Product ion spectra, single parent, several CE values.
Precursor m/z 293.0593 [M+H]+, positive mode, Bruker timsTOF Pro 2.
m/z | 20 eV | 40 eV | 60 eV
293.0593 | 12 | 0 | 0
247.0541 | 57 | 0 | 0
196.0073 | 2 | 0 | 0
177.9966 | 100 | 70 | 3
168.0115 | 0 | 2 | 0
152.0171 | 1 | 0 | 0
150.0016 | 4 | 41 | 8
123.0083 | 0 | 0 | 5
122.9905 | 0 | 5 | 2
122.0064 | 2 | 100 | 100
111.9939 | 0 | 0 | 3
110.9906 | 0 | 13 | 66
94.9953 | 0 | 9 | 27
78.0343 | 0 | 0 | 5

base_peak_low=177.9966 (C8H4NO2S+); base_peak_high=122.0064 (C6H4NS+)
{"formula": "C13H12N2O4S", "smiles": "O=C(O)C1CCCN1C(=O)c1ncoc1-c1cccs1"}
